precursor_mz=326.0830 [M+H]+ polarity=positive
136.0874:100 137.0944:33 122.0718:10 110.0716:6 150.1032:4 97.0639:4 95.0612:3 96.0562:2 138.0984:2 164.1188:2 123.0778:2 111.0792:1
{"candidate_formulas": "C15H17Cl2N3O (+2.6 ppm), C10H11N7O6 (-4.2 ppm), C9H11F4N7S (+7.5 ppm), C10H19ClF3NO3S (+9.5 ppm); 73 CHNOPSFCl formulas within 10 ppm", "formula": "C15H17Cl2N3O", "precursor_ion": "C15H18Cl2N3O+", "smiles": "Clc1ccc(OCCCc2nnc3n2CCCC3)c(Cl)c1", "instrument": "Bruker timsTOF Pro 2", "collision_energy": "60 eV", "ccs": "170.6"}
